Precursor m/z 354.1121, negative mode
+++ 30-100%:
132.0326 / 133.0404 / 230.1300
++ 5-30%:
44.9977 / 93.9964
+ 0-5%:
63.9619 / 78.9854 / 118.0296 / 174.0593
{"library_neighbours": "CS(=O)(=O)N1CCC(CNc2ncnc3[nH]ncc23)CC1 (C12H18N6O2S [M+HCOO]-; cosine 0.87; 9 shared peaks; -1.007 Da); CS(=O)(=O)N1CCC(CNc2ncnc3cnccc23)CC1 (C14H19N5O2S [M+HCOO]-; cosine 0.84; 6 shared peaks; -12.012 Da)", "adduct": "[M+HCOO]-", "formula": "C14H19N3O3S", "precursor_ion": "C15H20N3O5S-", "groups": "sulfonamide, benzene ring, piperidine", "smiles": "c1ccc2oc(NCC3CCN(S(C)(=O)=O)CC3)nc2c1", "instrument": "Orbitrap ID-X", "collision_energy": "NCE 60"}
